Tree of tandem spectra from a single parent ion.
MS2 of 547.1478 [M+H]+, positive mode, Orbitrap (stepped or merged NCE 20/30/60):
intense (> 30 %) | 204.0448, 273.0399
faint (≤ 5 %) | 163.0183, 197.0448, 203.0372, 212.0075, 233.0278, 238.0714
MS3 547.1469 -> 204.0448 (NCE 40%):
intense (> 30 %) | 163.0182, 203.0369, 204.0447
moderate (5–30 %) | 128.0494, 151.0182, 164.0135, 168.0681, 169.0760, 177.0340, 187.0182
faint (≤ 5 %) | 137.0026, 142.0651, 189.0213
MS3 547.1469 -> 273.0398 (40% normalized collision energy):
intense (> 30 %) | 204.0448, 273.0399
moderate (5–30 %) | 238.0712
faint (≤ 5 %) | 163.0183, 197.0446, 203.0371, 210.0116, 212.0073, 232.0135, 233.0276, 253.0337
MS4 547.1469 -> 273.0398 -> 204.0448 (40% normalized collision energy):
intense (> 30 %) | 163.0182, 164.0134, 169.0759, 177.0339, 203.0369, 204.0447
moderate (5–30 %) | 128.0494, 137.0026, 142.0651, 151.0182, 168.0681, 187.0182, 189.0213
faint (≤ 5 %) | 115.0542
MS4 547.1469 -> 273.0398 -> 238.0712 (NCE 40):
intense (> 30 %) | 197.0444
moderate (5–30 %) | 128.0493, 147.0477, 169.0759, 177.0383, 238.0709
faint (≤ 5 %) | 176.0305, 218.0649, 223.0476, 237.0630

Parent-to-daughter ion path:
C25H23ClF3N6O3+ -(C13H14N4O3)-> C12H9ClF3N2+ -(CF3)-> C11H9ClN2+
C25H23ClF3N6O3+ -(C13H14N4O3)-> C12H9ClF3N2+ -(Cl)-> C12H9F3N2+
Formula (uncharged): C25H22ClF3N6O3
Elucidated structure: Cc1ccn(-c2cc(Cl)ccc2C(Oc2cc(-c3ccc(CC(N)C(=O)O)cc3)nc(N)n2)C(F)(F)F)n1
Assigned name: Telotristat
